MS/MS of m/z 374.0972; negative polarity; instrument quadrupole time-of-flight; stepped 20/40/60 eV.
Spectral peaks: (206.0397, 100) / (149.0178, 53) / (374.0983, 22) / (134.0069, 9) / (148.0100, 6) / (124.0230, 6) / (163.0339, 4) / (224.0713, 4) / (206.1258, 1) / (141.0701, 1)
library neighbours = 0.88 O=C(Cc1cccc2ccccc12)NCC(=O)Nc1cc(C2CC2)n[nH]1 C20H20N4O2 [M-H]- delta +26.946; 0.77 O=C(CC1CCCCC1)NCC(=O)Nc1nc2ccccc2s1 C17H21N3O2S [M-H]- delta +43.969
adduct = [M-H]-
neutral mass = 375.1041
formula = C21H17N3O2S
fragments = 206.0397 C9H8N3OS-, 163.0339 C8H7N2S-, 149.0178 C7H5N2S-, 148.0100 C7H4N2S-, 134.0069 C7H4NS-
smiles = c12ccccc1c(CC(=O)NCC(=O)Nc1nc3ccccc3s1)ccc2
name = N-{[(1,3-benzothiazol-2-yl)carbamoyl]methyl}-2-(naphthalen-1-yl)acetamide
